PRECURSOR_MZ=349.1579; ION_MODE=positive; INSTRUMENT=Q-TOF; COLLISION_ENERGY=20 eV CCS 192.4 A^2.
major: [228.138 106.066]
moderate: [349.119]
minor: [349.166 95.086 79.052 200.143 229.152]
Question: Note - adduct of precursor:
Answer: [M+H]+
Question: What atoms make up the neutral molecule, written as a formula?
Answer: C18H24N2O3S
Question: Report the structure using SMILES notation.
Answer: C=CCNS(=O)(=O)Cc1ccc(NC(=O)C2CC3CCC2C3)cc1
